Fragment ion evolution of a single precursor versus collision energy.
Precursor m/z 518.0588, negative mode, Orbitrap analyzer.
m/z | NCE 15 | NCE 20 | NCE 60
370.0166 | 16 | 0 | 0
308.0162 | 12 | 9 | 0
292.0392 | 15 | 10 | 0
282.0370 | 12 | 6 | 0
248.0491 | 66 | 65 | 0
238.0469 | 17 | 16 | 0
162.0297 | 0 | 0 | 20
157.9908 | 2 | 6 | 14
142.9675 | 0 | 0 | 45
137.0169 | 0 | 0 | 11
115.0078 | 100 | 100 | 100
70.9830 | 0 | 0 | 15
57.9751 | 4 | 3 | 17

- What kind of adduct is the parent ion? [M-H]-
- Which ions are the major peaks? 370.0166 C13H12N3O6S2-, 157.9908 C5H4NO3S-, 137.0169 C6H5N2S-, 115.0078 C2H3N4S-, 70.9830 C2HNS-, 57.9751 CNS-
- Give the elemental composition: C16H21N7O7S3
- Which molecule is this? Cefminox
- Connectivity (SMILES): COC1(NC(=O)CSCC(N)C(=O)O)C(=O)N2C(C(=O)O)=C(CSc3nnnn3C)CSC21
